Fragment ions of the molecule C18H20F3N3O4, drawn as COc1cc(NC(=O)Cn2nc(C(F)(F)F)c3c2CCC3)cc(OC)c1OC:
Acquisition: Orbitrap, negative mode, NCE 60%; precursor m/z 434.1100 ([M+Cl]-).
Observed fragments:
Big peaks, over 30%:
61.988, 179.021, 194.045 [C9H8NO4-], 368.085 [C16H13F3N3O4-]
Mid-size peaks, 5 to 30%:
68.995 [CF3-], 152.034, 163.998, 175.048 [C7H6F3N2-]
